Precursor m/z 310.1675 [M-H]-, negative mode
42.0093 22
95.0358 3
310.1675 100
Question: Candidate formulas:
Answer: C17H21N5O (+0.5 ppm), C13H26FNO6 (+1.2 ppm), C15H26N3O2P (-4.8 ppm), C16H25NO5 (+4.8 ppm); 10 CHNOPSFCl formulas within 5 ppm
Question: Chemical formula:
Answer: C17H21N5O
Question: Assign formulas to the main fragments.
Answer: 95.0358 C3H3N4-
Question: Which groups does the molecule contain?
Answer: amide; benzene ring; pyrrolidine
Question: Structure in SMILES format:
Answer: O=C(N1CCC(c2nn[nH]n2)C1)C1(c2ccccc2)CCCC1
Question: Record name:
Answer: 5-[1-(1-phenylcyclopentanecarbonyl)pyrrolidin-3-yl]-2H-1,2,3,4-tetrazole
Question: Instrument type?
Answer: Orbitrap ID-X
Question: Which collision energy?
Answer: NCE 20/45/60 merged
